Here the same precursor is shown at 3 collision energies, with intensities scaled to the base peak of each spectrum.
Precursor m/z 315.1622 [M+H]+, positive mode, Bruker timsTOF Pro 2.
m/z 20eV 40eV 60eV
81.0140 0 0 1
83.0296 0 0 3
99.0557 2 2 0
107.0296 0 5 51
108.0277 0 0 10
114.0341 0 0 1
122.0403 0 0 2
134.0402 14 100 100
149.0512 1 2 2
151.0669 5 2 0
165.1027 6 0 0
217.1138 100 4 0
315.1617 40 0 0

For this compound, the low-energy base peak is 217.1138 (C13H14FN2+) and the high-energy base peak is 134.0402 (C8H5FN+).
{"fragments": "217.1138 C13H14FN2+, 134.0402 C8H5FN+, 107.0296 C7H4F+", "formula": "C17H19FN4O", "smiles": "Cn1cc(OC2CCCC2NCc2ccc(C#N)cc2F)cn1"}
